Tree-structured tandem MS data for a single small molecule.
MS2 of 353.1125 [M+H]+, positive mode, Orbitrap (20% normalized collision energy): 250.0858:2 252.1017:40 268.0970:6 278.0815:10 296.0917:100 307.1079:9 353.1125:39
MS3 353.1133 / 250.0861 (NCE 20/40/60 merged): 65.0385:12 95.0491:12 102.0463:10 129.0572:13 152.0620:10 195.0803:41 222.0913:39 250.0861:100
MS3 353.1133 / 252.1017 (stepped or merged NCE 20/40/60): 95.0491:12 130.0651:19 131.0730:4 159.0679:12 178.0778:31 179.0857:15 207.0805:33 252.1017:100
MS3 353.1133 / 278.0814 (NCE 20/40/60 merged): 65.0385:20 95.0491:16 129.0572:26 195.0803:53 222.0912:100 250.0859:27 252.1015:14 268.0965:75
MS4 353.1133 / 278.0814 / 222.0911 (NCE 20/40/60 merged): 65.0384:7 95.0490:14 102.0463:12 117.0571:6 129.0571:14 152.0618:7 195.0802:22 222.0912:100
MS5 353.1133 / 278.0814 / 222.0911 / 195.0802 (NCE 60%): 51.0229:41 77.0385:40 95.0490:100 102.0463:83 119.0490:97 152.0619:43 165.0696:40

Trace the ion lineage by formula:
C19H17N2O5+, minus C3H5NO3 gives C16H12NO2+
C19H17N2O5+, minus C3H3NO3 gives C16H14NO2+
C19H17N2O5+, minus C2H5NO2 gives C17H12NO3+, minus C2O2 gives C15H12NO+, minus CHN gives C14H11O+
Identify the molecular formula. C19H16N2O5. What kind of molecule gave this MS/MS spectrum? Amino acids, peptides, and analogues. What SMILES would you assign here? Cc1nc(C(=O)NCC(=O)O)c(O)c2ccc(Oc3ccccc3)cc12. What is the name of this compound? Roxadustat.
